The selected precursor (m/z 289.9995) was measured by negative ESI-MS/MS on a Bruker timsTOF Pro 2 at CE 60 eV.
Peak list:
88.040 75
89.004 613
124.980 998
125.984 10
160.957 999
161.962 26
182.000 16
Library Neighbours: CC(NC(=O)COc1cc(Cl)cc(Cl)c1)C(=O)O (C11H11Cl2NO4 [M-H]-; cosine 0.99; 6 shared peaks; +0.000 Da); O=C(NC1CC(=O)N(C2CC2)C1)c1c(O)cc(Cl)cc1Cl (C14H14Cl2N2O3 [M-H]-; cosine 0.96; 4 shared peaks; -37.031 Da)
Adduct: [M-H]-
Neutral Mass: 291.0065
Formula: C11H11Cl2NO4
Precursor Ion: C11H10Cl2NO4-
Fragments: 160.957 C6H3Cl2O-, 124.980 C6H2ClO-, 89.004 C6HO-
Groups: carboxylic acid, amide, benzene ring, aryl chloride
Smiles: CC(NC(=O)COc1ccc(Cl)cc1Cl)C(=O)O
Name: 2-[2-(2,4-dichlorophenoxy)acetamido]propanoic acid
